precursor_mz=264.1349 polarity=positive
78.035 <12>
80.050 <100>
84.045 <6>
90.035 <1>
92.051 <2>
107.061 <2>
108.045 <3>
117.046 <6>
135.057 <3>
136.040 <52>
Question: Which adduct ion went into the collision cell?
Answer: [M+H]+
Question: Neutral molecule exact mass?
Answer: 263.1270
Question: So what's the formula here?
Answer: C13H17N3O3
Question: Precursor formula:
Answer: C13H18N3O3+
Question: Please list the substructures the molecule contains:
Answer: amide; lactam; pyridine
Question: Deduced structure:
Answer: C1CC(NC(=O)c2c(C)ccnc2O)CCNC1=O
Question: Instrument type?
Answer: Bruker timsTOF Pro 2
Question: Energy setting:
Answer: 60 eV
Question: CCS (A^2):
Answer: 155.8
